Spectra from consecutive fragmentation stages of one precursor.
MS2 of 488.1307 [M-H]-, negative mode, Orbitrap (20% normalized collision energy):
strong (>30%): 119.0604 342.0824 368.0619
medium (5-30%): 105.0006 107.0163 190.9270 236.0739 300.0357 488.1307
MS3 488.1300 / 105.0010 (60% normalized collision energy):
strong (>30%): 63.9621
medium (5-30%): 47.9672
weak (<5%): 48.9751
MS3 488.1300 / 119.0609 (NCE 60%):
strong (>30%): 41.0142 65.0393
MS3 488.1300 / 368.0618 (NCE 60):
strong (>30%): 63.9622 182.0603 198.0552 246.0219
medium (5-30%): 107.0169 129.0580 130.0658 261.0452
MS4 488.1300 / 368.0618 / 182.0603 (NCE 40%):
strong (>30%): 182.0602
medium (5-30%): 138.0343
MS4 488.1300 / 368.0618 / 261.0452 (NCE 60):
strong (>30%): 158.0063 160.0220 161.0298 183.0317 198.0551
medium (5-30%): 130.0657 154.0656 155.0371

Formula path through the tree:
C23H26N3O5S2-, minus C20H21N3O3S gives C3H5O2S-
C23H26N3O5S2-, minus C16H19NO5S2 gives C7H7N2-
C23H26N3O5S2-, minus C7H8N2 gives C16H18NO5S2-, minus C3H7O2S gives C13H11NO3S-
{"formula": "C23H27N3O5S2", "smiles": "CCCS(=O)(=O)c1c(S(=O)(=O)CCC)c2c(C)cccn2c1C(=O)NN=Cc1ccccc1"}
